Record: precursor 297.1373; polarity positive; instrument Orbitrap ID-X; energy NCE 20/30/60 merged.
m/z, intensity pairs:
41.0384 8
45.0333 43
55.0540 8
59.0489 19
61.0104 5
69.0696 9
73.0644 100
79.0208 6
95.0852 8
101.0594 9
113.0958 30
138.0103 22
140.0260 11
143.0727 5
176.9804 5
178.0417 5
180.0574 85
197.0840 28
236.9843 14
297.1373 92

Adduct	[M+H]+
Neutral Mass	296.1292
Formula	C15H21ClN2O2
Fragments	180.0574 C10H11ClN+, 73.0644 C4H9O+, 45.0333 C2H5O+
Smiles	COCC(C)C(=O)NC1CCN(c2ccc(Cl)cc2)C1
